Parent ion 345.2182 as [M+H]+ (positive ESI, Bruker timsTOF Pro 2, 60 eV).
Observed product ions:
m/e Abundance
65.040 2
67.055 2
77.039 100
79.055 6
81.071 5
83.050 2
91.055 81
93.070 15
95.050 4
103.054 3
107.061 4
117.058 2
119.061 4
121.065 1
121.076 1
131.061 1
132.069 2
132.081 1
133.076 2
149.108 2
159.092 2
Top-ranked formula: C20H28N2O3
Functional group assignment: amide, aniline nitrogen, benzene ring, morpholine
Connectivity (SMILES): CC1CN(c2ccccc2NC(=O)C2CC23CCOCC3)CC(C)O1
